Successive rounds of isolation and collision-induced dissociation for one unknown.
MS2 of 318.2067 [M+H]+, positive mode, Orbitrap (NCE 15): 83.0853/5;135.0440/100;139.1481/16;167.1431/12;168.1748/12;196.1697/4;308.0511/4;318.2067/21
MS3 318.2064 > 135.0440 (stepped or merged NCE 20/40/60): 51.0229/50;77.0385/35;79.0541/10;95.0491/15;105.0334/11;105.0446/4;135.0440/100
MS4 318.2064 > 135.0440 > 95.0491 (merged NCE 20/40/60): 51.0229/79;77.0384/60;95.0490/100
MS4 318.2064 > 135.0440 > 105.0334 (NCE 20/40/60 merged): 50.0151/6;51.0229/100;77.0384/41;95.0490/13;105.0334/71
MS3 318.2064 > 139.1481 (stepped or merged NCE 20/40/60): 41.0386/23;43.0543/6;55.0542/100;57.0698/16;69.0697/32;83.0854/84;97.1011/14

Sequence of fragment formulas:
C19H28NO3+ -(C11H21NO)-> C8H7O2+ -(C2O)-> C6H7O+
C19H28NO3+ -(C11H21NO)-> C8H7O2+ -(CH2O)-> C7H5O+
C19H28NO3+ -(C9H9NO3)-> C10H19+
Top-ranked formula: C19H27NO3. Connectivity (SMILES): CCCCC1CCC(C(=O)NCc2ccc3c(c2)OCO3)CC1. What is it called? N-(1,3-benzodioxol-5-ylmethyl)-4-butylcyclohexanecarboxamide.
